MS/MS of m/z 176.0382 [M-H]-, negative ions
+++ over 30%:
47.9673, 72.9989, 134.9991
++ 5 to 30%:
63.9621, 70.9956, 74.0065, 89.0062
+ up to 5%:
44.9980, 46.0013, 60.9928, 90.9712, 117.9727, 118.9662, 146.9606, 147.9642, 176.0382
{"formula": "C6H11NO3S", "fragments": "134.9991 C3H5NO3S-, 72.9989 C2H3NS-, 47.9673 OS-", "rdbe": "2", "class": "Organic acids and derivatives > Carboxylic acids and derivatives > Amino acids, peptides, and analogues", "np_class": "Amino acids and Peptides > Small peptides", "smiles": "C=CC[S+]([O-])CC(N)C(=O)O", "name": "Alliin", "main_family": "Amaryllidaceae", "instrument": "Orbitrap ID-X, MSn scans merged into one pseudo-MS2", "collision_energy": "NCE 15/20/40/60 merged"}
